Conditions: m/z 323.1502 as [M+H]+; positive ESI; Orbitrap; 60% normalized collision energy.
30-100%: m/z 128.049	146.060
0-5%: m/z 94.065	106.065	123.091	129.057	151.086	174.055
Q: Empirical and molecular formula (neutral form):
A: C18H18N4O2
Q: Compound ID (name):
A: 3-[1-(ISOQUINOLINE-1-CARBONYL)PIPERIDIN-4-YL]-1,2-OXAZOL-5-AMINE
Q: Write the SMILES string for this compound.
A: Nc1cc(C2CCN(C(=O)c3nccc4ccccc34)CC2)no1
